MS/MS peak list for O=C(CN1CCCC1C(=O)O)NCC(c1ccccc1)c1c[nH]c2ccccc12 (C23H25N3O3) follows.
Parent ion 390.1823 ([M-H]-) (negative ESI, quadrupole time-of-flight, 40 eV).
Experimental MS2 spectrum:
205.0899 → 100.0 C15H11N-, 153.0670 → 70.8 C7H9N2O2-, 126.0562 → 62.2 C6H8NO2-, 206.0977 → 61.8 C15H12N-, 235.1239 → 33.9 C16H15N2-, 390.1822 → 31.3 C23H24N3O3-, 318.1612 → 26.2 C20H20N3O-, 171.0775 → 23.7 C7H11N2O3-, 127.0876 → 23.0 C6H11N2O-, 218.0979 → 21.1 C16H12N-, 114.0559 → 19.5 C5H8NO2-, 346.1924 → 16.4 C22H24N3O-, 128.0508 → 11.1 C9H6N-, 77.0399 → 4.7 C6H5-, 110.0612 → 4.1 C6H8NO-, 112.0400 → 4.0 C5H6NO2-, 125.0720 → 3.3 C6H9N2O-, 154.0501 → 3.0 C7H8NO3-, 125.0361 → 2.1 C5H5N2O2-
